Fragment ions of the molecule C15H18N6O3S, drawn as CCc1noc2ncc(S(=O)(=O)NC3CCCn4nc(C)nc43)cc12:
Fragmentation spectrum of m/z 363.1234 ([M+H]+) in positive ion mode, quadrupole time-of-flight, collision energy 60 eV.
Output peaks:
strong (>30%): 68.049 136.087
medium (5-30%): 69.045 84.056 92.014 95.060 97.064 119.025 123.067
weak (<5%): 98.059 124.075 151.098
CCS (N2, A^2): 188.9
